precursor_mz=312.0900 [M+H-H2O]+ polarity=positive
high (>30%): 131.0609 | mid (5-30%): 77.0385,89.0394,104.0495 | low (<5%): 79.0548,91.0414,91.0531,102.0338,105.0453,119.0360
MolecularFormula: C17H16ClN3O2. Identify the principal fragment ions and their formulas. 131.0609 C8H7N2+, 104.0495 C7H6N+, 91.0414 C6H5N+, 89.0394 C7H5+, 79.0548 C6H7+, 77.0385 C6H5+. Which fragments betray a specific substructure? 91.0531 = benzyl/tropylium, 77.0385 = phenyl. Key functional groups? alcohol; aniline nitrogen; benzene ring; aryl chloride. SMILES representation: Cc1ccccc1-c1nnc(CNc2cc(CO)ccc2Cl)o1. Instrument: Bruker timsTOF Pro 2. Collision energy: 60 eV. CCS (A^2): 167.2.
